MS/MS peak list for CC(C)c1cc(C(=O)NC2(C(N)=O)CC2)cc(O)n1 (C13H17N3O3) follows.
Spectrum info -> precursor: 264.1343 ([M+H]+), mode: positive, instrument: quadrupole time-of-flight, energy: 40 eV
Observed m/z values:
77.0393 0.05
91.0549 0.08
93.0706 0.09
108.0815 0.05 (C7H10N+)
122.0606 0.04 (C7H8NO+)
136.0762 0.14 (C8H10NO+)
137.0840 1.00 (C8H11NO+)
146.0607 0.04 (C9H8NO+)
159.0565 0.07 (C9H7N2O+)
161.0822 0.04
164.0712 0.16 (C9H10NO2+)
177.0665 0.13 (C9H9N2O2+)
191.0819 0.11 (C10H11N2O2+)
203.0824 0.04 (C11H11N2O2+)
204.0897 0.06 (C11H12N2O2+)
219.1133 0.21 (C12H15N2O2+)
